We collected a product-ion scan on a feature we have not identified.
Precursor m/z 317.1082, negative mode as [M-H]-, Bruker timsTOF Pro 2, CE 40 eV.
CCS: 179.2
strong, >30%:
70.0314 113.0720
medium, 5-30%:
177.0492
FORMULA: C15H18N4O2S
SMILES: CCc1ccc2nc(NC(=O)N3CCC(C(N)=O)C3)sc2c1
NAME: N1-(6-ethyl-1,3-benzothiazol-2-yl)pyrrolidine-1,3-dicarboxamide
